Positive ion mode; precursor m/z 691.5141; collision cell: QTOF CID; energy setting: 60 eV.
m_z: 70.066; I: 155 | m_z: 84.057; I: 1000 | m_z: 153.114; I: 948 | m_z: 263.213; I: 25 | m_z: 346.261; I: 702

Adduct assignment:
[2M+H]+
exact_mass_neutral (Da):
345.2529
So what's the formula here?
C19H31N5O
Parent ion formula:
C38H63N10O2+
Label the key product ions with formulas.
346.261 C19H32N5O+, 153.114 C7H13N4+, 84.057 C3H6N3+
Peaks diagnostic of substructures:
70.066 = pyrrolinium (proline/pyrrolidine immonium)
IHD?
7
What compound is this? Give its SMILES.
Cn1cnnc1C1CCCN1C(=O)NC1CCC2(CCCCC2)CC1
